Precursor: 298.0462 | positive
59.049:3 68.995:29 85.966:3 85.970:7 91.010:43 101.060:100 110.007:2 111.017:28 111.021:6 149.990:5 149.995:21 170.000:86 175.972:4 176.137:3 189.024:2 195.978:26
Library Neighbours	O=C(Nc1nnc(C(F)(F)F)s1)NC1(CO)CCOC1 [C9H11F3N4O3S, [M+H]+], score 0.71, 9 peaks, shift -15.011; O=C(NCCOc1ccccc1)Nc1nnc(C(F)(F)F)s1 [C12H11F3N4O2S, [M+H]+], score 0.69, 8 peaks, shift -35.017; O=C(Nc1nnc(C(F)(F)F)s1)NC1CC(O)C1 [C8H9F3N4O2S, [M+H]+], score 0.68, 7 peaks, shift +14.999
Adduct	[M+H]+
Formula	C9H10F3N3O3S
Precursor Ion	C9H11F3N3O3S+
Rdbe	5
Groups	ester; amide; methoxy; trifluoromethyl
Smiles	COC(=O)CCCC(=O)Nc1nnc(C(F)(F)F)s1
Instrument	Bruker timsTOF Pro 2
Collision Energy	60 eV
Ccs	156.1
